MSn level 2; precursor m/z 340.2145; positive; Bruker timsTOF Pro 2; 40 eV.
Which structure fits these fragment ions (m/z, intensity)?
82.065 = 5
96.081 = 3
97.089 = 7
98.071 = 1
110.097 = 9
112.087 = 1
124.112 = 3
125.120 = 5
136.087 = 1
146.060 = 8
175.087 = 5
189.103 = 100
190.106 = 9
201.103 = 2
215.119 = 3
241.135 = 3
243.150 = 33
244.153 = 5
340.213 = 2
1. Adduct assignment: [M+H]+
2. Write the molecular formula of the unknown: C19H25N5O
3. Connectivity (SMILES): Cc1nc(C)n(CC2CCCN(CCOc3ccccc3C#N)C2)n1
